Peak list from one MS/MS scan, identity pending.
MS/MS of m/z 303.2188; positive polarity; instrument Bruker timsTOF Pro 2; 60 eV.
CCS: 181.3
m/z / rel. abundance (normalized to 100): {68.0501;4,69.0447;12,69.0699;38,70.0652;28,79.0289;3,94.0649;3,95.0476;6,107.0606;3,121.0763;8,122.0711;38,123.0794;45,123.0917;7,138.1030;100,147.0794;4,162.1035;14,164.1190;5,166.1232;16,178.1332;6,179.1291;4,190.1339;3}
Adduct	[M+H]+
Neutral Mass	302.2107
Precursor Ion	C17H27N4O+
Fragments	166.1232 C10H16NO+, 162.1035 C9H12N3+, 138.1030 C7H12N3+, 123.0794 C8H11O+, 122.0711 C6H8N3+, 121.0763 C7H9N2+, 70.0652 C4H8N+, 69.0699 C5H9+
Formula	C17H26N4O
Smiles	CC(C)c1nccc(NC2CCN(C(=O)C3CCCC3)C2)n1
